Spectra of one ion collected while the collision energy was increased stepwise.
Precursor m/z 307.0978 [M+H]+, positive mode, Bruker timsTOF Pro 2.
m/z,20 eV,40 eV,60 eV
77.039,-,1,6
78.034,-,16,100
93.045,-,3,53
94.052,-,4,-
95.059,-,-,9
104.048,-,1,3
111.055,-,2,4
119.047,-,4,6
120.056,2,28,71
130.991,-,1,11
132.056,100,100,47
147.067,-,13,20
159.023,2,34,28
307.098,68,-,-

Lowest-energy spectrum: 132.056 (C7H6N3+) on top. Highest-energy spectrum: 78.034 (C5H4N+) on top.
Question: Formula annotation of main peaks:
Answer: 159.023 C5H7N2O2S+, 147.067 C7H7N4+, 132.056 C7H6N3+, 130.991 C3H3N2O2S+, 120.056 C6H6N3+, 93.045 C5H5N2+, 78.034 C5H4N+
Question: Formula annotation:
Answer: C12H14N6O2S
Question: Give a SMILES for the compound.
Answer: CCn1cc(S(=O)(=O)NCc2nnc3ccccn23)cn1
